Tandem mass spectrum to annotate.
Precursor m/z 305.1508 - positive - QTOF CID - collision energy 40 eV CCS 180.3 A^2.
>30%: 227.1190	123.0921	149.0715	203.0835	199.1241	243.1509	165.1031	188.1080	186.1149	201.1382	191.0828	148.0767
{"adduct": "[M+H]+", "neutral_mass": "304.1423", "precursor_ion": "C16H21N2O4+", "fragments": "243.1509 C15H19N2O+, 227.1190 C14H15N2O+, 199.1241 C13H15N2+, 149.0715 C8H9N2O+, 123.0921 C7H11N2+", "formula": "C16H20N2O4", "rdbe": "8", "groups": "carboxylic acid; amide; benzene ring", "smiles": "CC(=O)N(C)c1cccc(NC(=O)C2(C(=O)O)CCCC2)c1"}
